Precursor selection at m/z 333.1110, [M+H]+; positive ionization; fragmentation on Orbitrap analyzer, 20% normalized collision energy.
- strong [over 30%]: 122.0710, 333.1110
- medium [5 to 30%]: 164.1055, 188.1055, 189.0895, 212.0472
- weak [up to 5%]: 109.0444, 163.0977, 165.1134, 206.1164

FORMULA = C16H17ClN4O2
SMILES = C(CNC(=O)COc1ccc(Cl)cc1)n1ccn2nc(C)cc12
